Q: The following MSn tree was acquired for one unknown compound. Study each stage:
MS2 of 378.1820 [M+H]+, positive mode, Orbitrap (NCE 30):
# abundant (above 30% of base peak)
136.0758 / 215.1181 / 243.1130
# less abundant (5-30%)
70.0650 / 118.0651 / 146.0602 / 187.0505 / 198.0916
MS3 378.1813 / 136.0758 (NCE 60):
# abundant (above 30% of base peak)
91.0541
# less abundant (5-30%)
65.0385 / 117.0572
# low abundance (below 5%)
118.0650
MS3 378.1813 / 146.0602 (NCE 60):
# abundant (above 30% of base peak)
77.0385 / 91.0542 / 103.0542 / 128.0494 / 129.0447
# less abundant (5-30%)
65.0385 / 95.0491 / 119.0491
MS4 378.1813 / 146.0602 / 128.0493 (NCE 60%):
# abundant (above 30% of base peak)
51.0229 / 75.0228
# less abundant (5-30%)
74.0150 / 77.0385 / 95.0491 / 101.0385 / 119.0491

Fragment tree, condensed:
C22H24N3O3+, minus C14H14N2O2 gives C8H10NO+
C22H24N3O3+, minus C13H16N2O2 gives C9H8NO+, minus H2O gives C9H6N+
Neutral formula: C22H23N3O3
Assigned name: EiM08-38448
Deduced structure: C(=O)(Cc1nn(CC(C)C)c(=O)c2ccccc12)NCC(=O)c1ccccc1
